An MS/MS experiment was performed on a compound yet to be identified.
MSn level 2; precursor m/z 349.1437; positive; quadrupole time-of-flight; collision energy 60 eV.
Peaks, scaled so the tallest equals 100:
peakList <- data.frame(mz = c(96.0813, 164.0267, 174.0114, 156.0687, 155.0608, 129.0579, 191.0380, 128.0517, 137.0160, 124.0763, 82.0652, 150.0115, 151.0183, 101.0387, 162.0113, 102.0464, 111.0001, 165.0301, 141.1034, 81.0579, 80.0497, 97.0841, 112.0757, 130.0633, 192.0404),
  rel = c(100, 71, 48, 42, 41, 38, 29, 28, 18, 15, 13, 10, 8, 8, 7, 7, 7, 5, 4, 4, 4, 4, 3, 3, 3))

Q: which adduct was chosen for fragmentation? [M+H]+. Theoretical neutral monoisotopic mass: 348.1353. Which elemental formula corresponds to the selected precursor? C17H22ClN4O2+. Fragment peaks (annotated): 174.0114 C10H5ClN+, 156.0687 C10H8N2+, 96.0813 C6H10N+. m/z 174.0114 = C10H5ClN+. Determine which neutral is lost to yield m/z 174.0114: C7H17N3O2. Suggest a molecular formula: C17H21ClN4O2. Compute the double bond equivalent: 9. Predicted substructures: amide; alcohol; tertiary amine; benzene ring; piperidine; pyrazole; aryl chloride. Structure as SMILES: NC(=O)CC1(O)CCCN(Cc2c[nH]nc2-c2cccc(Cl)c2)C1.
